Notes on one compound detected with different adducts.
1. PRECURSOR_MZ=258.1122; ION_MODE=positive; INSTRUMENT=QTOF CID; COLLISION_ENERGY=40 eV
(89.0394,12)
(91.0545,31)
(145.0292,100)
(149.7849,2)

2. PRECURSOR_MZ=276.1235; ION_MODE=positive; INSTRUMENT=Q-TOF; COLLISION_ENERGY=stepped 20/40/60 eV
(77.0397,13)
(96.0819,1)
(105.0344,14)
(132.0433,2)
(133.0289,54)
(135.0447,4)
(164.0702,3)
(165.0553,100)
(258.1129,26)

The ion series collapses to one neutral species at 275.1155 from 258.1122 as [M+H-H2O]+, 275.1162 from 276.1235 as [M+H]+.
1. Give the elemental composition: C15H17NO4
2. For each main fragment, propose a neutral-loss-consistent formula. from the [M+H]+ precursor, 258.1129 C15H16NO3+; 165.0553 C9H9O3+; 133.0289 C8H5O2+; 105.0344 C7H5O+; 77.0397 C6H5+
3. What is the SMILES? COc1ccc(CNC(=O)C2CC=CC2)cc1C(=O)O
4. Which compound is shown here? 5-{[(cyclopent-3-en-1-yl)formamido]methyl}-2-methoxybenzoic acid
